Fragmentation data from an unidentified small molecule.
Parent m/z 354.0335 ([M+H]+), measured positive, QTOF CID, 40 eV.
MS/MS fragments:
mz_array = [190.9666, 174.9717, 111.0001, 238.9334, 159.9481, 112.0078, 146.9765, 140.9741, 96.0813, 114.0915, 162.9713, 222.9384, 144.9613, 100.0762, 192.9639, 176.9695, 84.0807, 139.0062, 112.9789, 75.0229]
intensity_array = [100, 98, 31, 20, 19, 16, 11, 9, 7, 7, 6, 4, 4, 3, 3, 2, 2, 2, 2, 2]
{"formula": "C13H17Cl2NO4S", "smiles": "COc1cc(Cl)c(S(=O)(=O)N2CC(C)C(CO)C2)cc1Cl", "name": "[(3S,4S)-1-(2,5-dichloro-4-methoxybenzenesulfonyl)-4-methylpyrrolidin-3-yl]methanol"}
